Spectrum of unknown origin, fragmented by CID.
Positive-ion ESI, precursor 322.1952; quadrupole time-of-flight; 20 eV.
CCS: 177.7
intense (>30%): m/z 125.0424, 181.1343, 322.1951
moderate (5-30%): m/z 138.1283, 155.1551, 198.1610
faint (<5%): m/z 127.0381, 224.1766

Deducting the [M+H]+ adduct from the precursor gives 322.1952 - 1.0073 = 321.1879 Da.
Against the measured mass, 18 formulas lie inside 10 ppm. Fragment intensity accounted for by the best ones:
C17H27N3OS +1.4 ppm, 98%
C14H28FN3O2S -2.2 ppm, 100%
C14H25F2N3O3 +4.7 ppm, 60%
C10H24FN9S +6.2 ppm, 64%
Fragment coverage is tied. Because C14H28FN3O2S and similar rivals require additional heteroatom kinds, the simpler C17H27N3OS is chosen (+1.4 ppm; RDBE 6).
Sub-formulas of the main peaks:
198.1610 C10H20N3O+, loss of C7H8S
181.1343 C10H17N2O+, loss of C7H11NS
155.1551 C9H19N2+, loss of C8H9NOS
138.1283 C9H16N+, loss of C8H12N2OS
125.0424 C7H9S+, loss of C10H19N3O
Putative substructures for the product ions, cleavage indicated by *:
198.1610 *NC(=O)NC1CCN(CC(=C)C)CC1
181.1343 *C(=O)NC1CCN(CC(=C)C)CC1
155.1551 *NC1CCN(CC(=C)C)CC1
138.1283 *C1CCN(CC(=C)C)CC1
Verdict: C=C(C)CN1CCC(NC(=O)NC(C)c2ccc(C)s2)CC1 (formula C17H27N3OS).
